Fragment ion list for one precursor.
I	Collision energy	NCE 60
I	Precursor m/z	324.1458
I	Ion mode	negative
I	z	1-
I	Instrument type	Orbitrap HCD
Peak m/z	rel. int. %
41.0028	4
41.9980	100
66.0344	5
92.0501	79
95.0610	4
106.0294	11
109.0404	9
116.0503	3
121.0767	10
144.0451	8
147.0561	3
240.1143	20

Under [M-H]-, neutral M equals 324.1458 + 1.0073 = 325.1531 Da.
Considering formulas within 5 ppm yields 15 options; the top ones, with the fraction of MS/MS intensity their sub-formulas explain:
C9H23N7O4S -0.5 ppm, 90%
C12H19F4N5O +1.5 ppm, 94%
C17H19N5O2 -2.5 ppm, 100%
C9H21ClFN9O -3.3 ppm, 90%
C10H24N5O5P +4.8 ppm, 90%
Looks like C17H19N5O2 is the answer: fragments fit, -2.5 ppm, RDBE 11.
Top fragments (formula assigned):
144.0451 C9H6NO-, loss of C8H12N4O
116.0503 C8H6N-, loss of C9H12N4O2
109.0404 C5H5N2O-, loss of C12H13N3O
95.0610 C5H7N2-, loss of C12H11N3O2
92.0501 C6H6N-, loss of C11H12N4O2
66.0344 C4H4N-, loss of C13H14N4O2
41.9980 CNO-, loss of C16H18N4O; cyanate
41.0028 C2HO-, loss of C15H17N5O
Annotated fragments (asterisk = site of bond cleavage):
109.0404 *C1=C(C)NC(=O)NC1*
95.0610 *c1cn(C)nc1C
92.0501 *Nc1ccccc1
Correct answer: CC1=C(C(=O)Nc2ccccc2)C(c2cn(C)nc2C)NC(=O)N1 with formula C17H19N5O2
